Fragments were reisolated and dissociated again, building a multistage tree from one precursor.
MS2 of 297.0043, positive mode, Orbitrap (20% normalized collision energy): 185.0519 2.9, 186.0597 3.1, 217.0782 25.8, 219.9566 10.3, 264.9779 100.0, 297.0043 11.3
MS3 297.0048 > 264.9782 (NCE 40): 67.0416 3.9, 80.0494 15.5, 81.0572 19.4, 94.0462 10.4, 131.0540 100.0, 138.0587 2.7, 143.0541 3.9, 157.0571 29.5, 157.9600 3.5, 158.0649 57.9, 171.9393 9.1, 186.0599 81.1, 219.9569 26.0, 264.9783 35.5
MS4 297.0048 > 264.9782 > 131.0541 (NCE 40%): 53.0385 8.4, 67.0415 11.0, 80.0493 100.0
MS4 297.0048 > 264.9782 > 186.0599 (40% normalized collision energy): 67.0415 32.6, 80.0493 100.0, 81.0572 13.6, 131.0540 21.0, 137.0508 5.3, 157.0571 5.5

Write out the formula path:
C9H12BrF2N2O2+ -(CH4O)-> C8H8BrF2N2O+ -(Br)-> C8H8F2N2O+
What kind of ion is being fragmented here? [M+H]+. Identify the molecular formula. C9H11BrF2N2O2. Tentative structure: O(C)C(=O)c1cc(Br)cn1CC(F)(F)CN.
